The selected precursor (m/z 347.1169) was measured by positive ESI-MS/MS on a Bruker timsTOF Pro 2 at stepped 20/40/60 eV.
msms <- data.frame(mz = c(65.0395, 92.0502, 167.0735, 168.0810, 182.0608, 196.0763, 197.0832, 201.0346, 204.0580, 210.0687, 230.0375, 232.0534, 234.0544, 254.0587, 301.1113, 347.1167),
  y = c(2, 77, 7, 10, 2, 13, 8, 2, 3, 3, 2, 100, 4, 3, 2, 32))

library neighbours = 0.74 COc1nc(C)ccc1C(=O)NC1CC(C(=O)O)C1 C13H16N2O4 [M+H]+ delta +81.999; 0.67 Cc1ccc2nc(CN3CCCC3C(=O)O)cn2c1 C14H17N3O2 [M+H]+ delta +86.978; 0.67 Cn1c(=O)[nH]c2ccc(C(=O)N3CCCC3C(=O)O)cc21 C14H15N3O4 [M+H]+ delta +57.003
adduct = [M+H]+
formula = C18H19ClN2O3
fragments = 232.0534 C13H11ClNO+, 196.0763 C13H10NO+, 168.0810 C12H10N+, 167.0735 C12H9N+, 92.0502 C6H6N+
smiles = O=C(O)C1CCCN1Cc1cc(Cl)ccc1OCc1cccnc1
name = (2R)-1-({5-chloro-2-[(pyridin-3-yl)methoxy]phenyl}methyl)pyrrolidine-2-carboxylic acid
